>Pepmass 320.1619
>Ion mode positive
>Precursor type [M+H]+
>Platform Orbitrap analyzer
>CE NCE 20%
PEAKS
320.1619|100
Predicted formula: C17H17N7
